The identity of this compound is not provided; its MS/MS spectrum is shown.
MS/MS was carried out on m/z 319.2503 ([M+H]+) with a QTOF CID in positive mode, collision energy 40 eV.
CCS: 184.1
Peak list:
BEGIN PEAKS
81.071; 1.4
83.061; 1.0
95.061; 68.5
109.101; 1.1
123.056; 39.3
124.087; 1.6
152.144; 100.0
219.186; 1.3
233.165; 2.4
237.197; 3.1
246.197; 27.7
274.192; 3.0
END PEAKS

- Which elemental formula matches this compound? C18H30N4O
- Which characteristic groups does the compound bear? amide; tertiary amine; piperidine; imidazole
- Assigned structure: CN(C)C(C(=O)N1CCC(C2CCCC2)CC1)c1cncn1C
